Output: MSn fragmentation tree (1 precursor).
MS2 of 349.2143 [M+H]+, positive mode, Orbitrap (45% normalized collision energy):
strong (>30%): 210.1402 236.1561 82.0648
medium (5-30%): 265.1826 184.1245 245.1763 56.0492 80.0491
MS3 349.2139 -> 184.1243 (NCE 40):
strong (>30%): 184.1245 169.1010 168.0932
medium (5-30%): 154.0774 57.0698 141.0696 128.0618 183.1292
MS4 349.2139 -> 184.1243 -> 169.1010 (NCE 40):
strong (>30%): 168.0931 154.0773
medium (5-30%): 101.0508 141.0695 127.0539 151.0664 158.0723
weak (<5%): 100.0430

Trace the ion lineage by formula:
C17H26FN6O+ -(C8H11N3O)-> C9H15FN3+ -(CH3)-> C8H12FN3+
Which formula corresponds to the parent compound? C17H25FN6O. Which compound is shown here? 2-tert-butyl-5-fluoro-4-methyl-6-{4-[(5-methyl-1,2,4-oxadiazol-3-yl)methyl]piperazin-1-yl}pyrimidine. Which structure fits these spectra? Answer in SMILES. c1(N2CCN(Cc3noc(C)n3)CC2)nc(C(C)(C)C)nc(C)c1F.
